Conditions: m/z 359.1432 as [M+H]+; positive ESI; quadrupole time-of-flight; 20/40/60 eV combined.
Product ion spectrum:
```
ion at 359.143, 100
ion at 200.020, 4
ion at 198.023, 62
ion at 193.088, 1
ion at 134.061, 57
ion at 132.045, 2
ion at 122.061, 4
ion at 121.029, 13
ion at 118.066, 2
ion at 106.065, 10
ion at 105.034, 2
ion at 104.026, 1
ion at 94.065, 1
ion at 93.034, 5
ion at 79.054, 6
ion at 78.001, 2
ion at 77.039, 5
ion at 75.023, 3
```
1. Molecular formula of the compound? C19H22N2O3S
2. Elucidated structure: CNS(=O)(=O)c1ccc(C(=O)N2CC(C(C)C)c3ccccc32)cc1
